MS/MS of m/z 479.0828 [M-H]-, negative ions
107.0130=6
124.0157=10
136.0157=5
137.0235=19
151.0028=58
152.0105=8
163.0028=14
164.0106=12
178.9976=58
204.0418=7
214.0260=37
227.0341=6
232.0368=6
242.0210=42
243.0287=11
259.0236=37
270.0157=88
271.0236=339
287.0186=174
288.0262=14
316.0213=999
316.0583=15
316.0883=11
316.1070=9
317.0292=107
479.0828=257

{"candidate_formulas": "C21H20O13 (-0.7 ppm), C14H25F5O8S2 (-2.1 ppm), C13H26FN4O8PS2 (-2.7 ppm), C15H16ClF3N8O5 (+3.4 ppm), C22H16N4O9 (-3.4 ppm); 245 CHNOPSFCl formulas within 5 ppm", "formula": "C21H20O13", "fragments": "317.0292 C15H9O8-; 316.0213 C15H8O8-; 287.0186 C14H7O7-; 271.0236 C14H7O6-; 270.0157 C14H6O6-", "diagnostic_ions": "151.0028 = flavonoid A-ring RDA ion (1,3A-)", "np_class": "Shikimates and Phenylpropanoids; Flavonoids", "name": "myricetin-3-O-hexoside", "smiles": "C1(Oc2c(-c3cc(O)c(O)c(O)c3)oc3cc(O)cc(O)c3c2=O)OC(CO)C(O)C(O)C1O", "reported_from": "Betula pubescens, Betula pendula, Vitis vinifera and 58 more", "instrument": "Orbitrap ID-X", "collision_energy": "merged NCE 20/45/60"}
